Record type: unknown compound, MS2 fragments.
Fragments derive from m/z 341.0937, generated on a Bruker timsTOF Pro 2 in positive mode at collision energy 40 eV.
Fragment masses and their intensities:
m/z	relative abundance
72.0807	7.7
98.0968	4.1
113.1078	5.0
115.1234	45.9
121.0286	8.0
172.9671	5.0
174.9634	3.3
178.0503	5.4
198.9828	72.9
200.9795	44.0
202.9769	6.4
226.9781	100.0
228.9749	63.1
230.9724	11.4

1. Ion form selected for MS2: [M+H]+
2. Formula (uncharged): C15H18Cl2N4O
3. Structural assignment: c1(CC(=O)N2CCN(C)CC2C)cn2cc(Cl)cc(Cl)c2n1
